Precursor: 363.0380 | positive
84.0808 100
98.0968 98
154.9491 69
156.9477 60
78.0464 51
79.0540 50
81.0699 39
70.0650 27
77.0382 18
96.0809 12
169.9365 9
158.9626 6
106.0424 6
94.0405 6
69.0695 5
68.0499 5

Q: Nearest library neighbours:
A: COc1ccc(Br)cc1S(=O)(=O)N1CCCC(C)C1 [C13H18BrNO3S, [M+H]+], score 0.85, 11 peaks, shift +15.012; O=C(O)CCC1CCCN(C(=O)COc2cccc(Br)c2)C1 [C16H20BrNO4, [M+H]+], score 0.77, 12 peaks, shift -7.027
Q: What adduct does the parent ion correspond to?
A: [M+H]+
Q: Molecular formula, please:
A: C13H19BrN2O3S
Q: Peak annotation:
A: 154.9491 C6H4Br+; 98.0968 C6H12N+; 84.0808 C5H10N+; 81.0699 C6H9+; 79.0540 C6H7+; 78.0464 C6H6+; 77.0382 C6H5+; 70.0650 C4H8N+
Q: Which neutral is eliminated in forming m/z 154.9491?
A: C7H16N2O3S
Q: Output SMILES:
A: COc1ccc(Br)cc1S(=O)(=O)NCC1CCCCN1
Q: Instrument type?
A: Bruker timsTOF Pro 2
Q: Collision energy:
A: 60 eV
Q: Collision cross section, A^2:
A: 176.7
